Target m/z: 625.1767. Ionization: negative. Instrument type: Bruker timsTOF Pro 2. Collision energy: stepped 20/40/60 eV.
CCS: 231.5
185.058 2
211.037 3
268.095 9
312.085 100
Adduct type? [2M-H]-. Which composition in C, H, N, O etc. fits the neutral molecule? C15H14F3NO3. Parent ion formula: C30H27F6N2O6-. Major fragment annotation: 312.085 C15H13F3NO3-, 268.095 C14H13F3NO-. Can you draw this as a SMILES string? O=C(NC1(C(=O)O)CC1)C1CC1c1ccccc1C(F)(F)F.
